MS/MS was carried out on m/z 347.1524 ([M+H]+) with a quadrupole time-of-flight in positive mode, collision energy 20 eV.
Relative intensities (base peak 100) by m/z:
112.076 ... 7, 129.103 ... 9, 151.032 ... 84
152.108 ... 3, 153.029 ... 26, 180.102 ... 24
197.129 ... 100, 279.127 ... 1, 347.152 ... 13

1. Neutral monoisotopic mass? 346.1448
2. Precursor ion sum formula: C19H24ClN2O2+
3. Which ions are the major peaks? 197.129 C10H17N2O2+; 180.102 C10H14NO2+; 152.108 C9H14NO+; 151.032 C9H8Cl+; 129.103 C6H13N2O+; 112.076 C6H10NO+
4. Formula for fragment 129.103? C6H13N2O+
5. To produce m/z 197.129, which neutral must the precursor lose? C9H7Cl
6. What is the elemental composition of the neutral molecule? C19H23ClN2O2
7. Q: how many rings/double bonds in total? 9
8. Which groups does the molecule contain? amide, benzene ring, piperidine, aryl chloride
9. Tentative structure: O=C(NC1CCc2cc(Cl)ccc21)C1CCN(C(=O)C2CC2)CC1
